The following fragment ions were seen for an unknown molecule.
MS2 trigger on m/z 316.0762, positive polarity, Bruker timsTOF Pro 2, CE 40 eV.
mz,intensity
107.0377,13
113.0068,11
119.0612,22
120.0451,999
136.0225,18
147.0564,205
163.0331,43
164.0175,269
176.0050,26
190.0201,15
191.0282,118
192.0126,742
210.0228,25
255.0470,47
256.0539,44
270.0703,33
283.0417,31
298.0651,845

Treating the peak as [M+H]+ leaves a neutral of 316.0762 - 1.0073 = 315.0689 Da.
Elemental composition C15H13N3O3S (+3.7 ppm, RDBE 11), picked from 64 formulas within 10 ppm.
Key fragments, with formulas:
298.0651 C15H12N3O2S+, loss of water (H2O)
256.0539 C13H10N3OS+, loss of C2H4O2
192.0126 C9H6NO2S+, loss of C6H8N2O
191.0282 C9H7N2OS+, loss of C6H7NO2
164.0175 C8H6NOS+, loss of C7H8N2O2
Substructures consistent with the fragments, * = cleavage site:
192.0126 *C(=O)c1csc(-c2ccc(C)o2)n1
164.0175 *c1csc(-c2ccc(C)o2)n1
Hence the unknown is Cc1ccc(-c2nc(C(=O)Nc3cccn(C)c3=O)cs2)o1, corresponding to C15H13N3O3S.
